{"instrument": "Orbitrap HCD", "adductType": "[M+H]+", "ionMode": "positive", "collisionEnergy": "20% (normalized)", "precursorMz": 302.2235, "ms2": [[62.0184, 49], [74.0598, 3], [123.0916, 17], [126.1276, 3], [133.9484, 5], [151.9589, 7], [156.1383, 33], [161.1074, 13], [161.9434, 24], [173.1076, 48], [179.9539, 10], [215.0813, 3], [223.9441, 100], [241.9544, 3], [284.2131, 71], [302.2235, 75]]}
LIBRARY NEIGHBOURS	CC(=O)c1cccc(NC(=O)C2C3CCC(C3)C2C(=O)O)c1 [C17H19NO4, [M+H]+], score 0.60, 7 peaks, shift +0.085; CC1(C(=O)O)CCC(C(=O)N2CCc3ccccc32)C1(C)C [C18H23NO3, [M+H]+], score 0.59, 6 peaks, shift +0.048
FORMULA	C18H27N3O
FRAGMENTS	284.2131 C18H26N3+; 173.1076 C11H13N2+; 161.1074 C10H13N2+
SMILES	CCCn1c(CNCC2(O)CCCCC2)nc2ccccc21
